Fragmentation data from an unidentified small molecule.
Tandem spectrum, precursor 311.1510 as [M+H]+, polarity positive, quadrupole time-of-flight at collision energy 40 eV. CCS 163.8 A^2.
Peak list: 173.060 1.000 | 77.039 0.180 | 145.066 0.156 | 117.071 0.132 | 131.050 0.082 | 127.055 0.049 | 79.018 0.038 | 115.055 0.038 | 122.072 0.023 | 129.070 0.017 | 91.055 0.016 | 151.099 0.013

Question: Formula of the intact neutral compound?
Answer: C17H18N4O2
Question: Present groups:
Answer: secondary amine, benzene ring, furan
Question: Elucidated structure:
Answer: c1ccc(Oc2ccc(CNC3CCc4ncnn4C3)o2)cc1
